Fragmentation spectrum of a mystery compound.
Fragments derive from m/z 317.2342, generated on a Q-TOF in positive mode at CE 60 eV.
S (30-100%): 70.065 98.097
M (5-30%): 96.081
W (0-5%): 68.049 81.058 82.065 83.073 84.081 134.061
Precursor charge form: [M+H]+
Monoisotopic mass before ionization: 316.2263
What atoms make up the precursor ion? C18H29N4O+
Main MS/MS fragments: 98.097 C6H12N+, 96.081 C6H10N+, 70.065 C4H8N+
m/z 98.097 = C6H12N+
Single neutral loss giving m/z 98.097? C12H17N3O
Which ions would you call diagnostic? 84.081 = tetrahydropyridinium (piperidine type)
What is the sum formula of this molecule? C18H28N4O
Double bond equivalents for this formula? 7
Can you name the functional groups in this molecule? amide, tertiary amine, benzene ring, piperidine, piperazine
Putative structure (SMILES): CN1CCCC(N2CCN(Cc3cccc(C(N)=O)c3)CC2)C1
Identify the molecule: 3-{[4-(1-methylpiperidin-3-yl)piperazin-1-yl]methyl}benzamide
